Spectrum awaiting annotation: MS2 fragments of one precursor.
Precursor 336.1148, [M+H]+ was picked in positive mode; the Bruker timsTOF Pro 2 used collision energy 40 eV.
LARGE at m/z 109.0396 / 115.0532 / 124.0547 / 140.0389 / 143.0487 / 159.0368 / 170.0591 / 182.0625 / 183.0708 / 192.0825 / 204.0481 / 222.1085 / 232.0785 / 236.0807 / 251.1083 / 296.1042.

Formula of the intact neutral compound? C16H15F2N3O3
Which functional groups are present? carboxylic acid, amide, benzene ring, pyrazole
SMILES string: Cn1ncc(C(=O)Nc2ccc(C3CC3C(=O)O)cc2)c1C(F)F
Best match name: rac-(1R,2R)-2-{4-[5-(difluoromethyl)-1-methyl-1H-pyrazole-4-amido]phenyl}cyclopropane-1-carboxylic acid
